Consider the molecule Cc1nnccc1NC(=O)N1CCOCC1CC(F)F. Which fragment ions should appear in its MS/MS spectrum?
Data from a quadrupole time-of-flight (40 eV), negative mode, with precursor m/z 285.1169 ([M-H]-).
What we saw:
major (>30%) at m/z 108.0571 134.0362.
moderate (5-30%) at m/z 80.0512 118.0406 132.0557 158.0729.
minor (<5%) at m/z 92.0502 110.0614.
Ion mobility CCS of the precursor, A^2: 162.4
